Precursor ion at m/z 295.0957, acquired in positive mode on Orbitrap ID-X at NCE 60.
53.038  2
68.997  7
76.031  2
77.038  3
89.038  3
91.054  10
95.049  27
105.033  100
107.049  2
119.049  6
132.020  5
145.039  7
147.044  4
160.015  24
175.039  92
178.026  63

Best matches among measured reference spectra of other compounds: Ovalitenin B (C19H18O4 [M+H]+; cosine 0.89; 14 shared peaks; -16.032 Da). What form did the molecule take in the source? [M+H]+. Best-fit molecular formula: C18H14O4. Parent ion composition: C18H15O4+. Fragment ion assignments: 175.039 C10H7O3+, 160.015 C9H4O3+, 147.044 C9H7O2+, 132.020 C8H4O2+, 119.049 C8H7O+, 105.033 C7H5O+, 91.054 C7H7+, 68.997 C3HO2+. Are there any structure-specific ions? 105.033 = benzoyl; 77.038 = phenyl. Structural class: Phenylpropanoids and polyketides > Linear 1,3-diarylpropanoids. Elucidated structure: O=C(CC(=O)c1ccc2occc2c1OC)c1ccccc1. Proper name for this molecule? Pongamol. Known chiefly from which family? Fabaceae.
